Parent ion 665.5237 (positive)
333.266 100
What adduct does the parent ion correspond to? [2M+H]+. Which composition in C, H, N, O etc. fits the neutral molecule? C19H32N4O. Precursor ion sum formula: C38H65N8O2+. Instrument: Bruker timsTOF Pro 2. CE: 20 eV. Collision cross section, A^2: 266.2.
